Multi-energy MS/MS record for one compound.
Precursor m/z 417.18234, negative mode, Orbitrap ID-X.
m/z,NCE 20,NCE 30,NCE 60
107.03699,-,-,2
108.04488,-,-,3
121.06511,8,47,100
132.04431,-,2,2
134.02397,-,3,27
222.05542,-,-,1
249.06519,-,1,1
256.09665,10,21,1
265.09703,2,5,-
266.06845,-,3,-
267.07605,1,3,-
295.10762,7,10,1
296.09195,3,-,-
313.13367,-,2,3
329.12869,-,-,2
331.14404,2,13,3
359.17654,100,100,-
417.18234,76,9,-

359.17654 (C23H23N2O2-) dominates at low energy and 121.06511 (C8H9O-) at high energy.
{"adduct": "[M-H]-", "fragments": "359.17654 C23H23N2O2-, 331.14404 C21H19N2O2-, 134.02397 C7H4NO2-, 121.06511 C8H9O-", "formula": "C25H26N2O4", "smiles": "CCOc1ccccc1NC(=O)c1cccc(NC(=O)COc2c(C)cccc2C)c1", "name": "3-{[(2,6-dimethylphenoxy)acetyl]amino}-N-(2-ethoxyphenyl)benzamide"}
